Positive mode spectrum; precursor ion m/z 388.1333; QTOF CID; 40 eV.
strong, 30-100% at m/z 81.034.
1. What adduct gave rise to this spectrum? [M+H]+
2. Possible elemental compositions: C15H28F2NO2PS2 (-1.8 ppm), C19H21N3O4S (+1.9 ppm), C14H21F4N3O3S (+5.3 ppm), C14H27FNO6PS (-5.3 ppm), C21H22ClNO4 (+5.9 ppm); 125 CHNOPSFCl formulas within 10 ppm
3. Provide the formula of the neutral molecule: C19H21N3O4S
4. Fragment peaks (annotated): 81.034 C5H5O+
5. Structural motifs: methoxy; thioether; benzene ring; furan
6. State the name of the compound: 3-{[(1,3-dioxan-4-yl)methyl]sulfanyl}-4-[(furan-2-yl)methyl]-5-(3-methoxyphenyl)-4H-1,2,4-triazole
7. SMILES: COc1cccc(-c2nnc(SCC3CCOCO3)n2Cc2ccco2)c1
